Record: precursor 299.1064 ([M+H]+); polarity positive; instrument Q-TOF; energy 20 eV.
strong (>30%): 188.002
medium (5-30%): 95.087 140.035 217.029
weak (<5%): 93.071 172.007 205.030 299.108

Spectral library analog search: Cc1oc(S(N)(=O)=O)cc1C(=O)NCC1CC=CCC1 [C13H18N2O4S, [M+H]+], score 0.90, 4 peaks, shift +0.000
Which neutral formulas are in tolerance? C13H18N2O4S (+1.3 ppm), C12H23ClO4S (-4.8 ppm), C14H19FN2S2 (+5.9 ppm); 46 CHNOPSFCl formulas within 10 ppm
Give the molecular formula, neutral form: C13H18N2O4S
Key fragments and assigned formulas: 217.029 C7H9N2O4S+, 188.002 C6H6NO4S+, 95.087 C7H11+
The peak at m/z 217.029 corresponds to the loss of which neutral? C6H10
Structure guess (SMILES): Cn1cc(S(=O)(=O)NCC2CC=CCC2)cc1C(=O)O
